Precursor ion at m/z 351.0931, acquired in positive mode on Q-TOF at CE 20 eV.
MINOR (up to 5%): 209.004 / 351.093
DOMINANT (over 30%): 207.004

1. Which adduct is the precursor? [M+H]+
2. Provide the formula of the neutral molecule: C17H19ClN2O2S
3. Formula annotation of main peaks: 207.004 C11H8ClS+
4. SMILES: CNC(=O)C1CN(Cc2ccc(-c3cccc(Cl)c3)s2)CCO1
